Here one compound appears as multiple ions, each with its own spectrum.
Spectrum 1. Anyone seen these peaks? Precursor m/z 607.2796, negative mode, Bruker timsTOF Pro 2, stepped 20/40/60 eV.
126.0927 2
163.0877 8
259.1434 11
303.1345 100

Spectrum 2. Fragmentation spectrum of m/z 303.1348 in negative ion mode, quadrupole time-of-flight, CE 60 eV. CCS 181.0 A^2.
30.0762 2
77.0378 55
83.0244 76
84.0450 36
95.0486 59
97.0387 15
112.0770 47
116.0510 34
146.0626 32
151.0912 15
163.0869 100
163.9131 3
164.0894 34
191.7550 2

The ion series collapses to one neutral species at 304.1434 from 607.2796 as [2M-H]-; 304.1421 from 303.1348 as [M-H]-.
{"formula": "C16H20N2O4", "fragments": "from the [2M-H]- precursor, 303.1345 C16H19N2O4-, 259.1434 C15H19N2O2-, 163.0877 C9H11N2O-", "smiles": "O=C(CN1CCCCCC1=O)NCc1cccc(C(=O)O)c1"}
